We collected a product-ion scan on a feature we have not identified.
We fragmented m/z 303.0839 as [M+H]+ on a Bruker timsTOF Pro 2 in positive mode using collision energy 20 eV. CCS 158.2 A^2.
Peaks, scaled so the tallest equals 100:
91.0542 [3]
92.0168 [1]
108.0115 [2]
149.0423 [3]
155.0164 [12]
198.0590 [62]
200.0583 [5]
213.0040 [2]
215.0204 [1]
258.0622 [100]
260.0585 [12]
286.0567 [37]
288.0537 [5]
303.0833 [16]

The [M+H]+ assignment implies a neutral mass of 303.0839 - 1.0073 = 302.0766 Da.
Exam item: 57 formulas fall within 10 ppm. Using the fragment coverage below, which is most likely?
C11H18Cl2F2N2O +0.7 ppm, 82%
C10H12F2N6OS +1.6 ppm, 91%
C7H13F3N6O2S -2.2 ppm, 64%
C12H18N2O3S2 +2.4 ppm, 91%
C7H19ClN6OS2 +5.3 ppm, 88%
Parsimony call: C12H18N2O3S2 (+2.4 ppm, RDBE 5) beats C10H12F2N6OS, which covers the fragments equally but needs more heteroatom kinds.
Fragment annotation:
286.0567 C12H16NO3S2+, loss of ammonia (H3N)
258.0622 C11H16NO2S2+, loss of formamide (or NH3 + CO) (CH3NO)
200.0583 C9H14NS2+, loss of C3H5NO3
198.0590 C9H12NO2S+, loss of C3H7NOS
155.0164 C7H7O2S+, loss of C5H12N2OS
149.0423 C9H9S+, loss of C3H10N2O3S
Which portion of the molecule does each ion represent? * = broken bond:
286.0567 *C(=O)C(C)SCc1cccc(S(=O)(=O)N(C)C)c1
258.0622 *C(C)SCc1cccc(S(=O)(=O)N(C)C)c1
198.0590 *Cc1cccc(S(=O)(=O)N(C)C)c1
155.0164 *Cc1cccc(S(*)(=O)=O)c1
The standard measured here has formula C12H18N2O3S2 and structure CC(SCc1cccc(S(=O)(=O)N(C)C)c1)C(N)=O.
